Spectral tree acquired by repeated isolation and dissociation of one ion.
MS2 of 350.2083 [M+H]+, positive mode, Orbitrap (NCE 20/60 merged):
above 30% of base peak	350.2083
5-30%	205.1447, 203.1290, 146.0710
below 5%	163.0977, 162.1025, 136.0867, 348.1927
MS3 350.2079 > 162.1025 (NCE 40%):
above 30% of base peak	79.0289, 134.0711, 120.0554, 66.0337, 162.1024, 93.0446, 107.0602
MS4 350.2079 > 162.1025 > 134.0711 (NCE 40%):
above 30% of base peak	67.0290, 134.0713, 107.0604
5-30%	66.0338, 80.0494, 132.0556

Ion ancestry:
C19H24N7+ -(C10H12N4)-> C9H12N3+ -(C2H4)-> C7H8N3+
Formula: C19H23N7
Smiles: Cc1cc(N2CCN(c3cnccc3C#N)CC2)nc(N2CCCC2)n1
